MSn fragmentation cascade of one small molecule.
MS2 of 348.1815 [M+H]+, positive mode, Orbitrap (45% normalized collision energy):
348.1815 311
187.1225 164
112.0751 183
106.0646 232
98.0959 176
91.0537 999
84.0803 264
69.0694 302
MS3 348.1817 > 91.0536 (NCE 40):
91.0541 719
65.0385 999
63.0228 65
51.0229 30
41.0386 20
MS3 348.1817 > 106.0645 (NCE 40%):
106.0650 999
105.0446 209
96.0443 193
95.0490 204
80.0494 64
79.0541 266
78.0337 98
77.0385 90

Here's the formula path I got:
C20H22N5O+ -(C13H15N5O)-> C7H7+
{"formula": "C20H21N5O", "smiles": "O=C(c1nnn(Cc2ccccc2)c1-c1ccncc1)N1CCCCC1"}
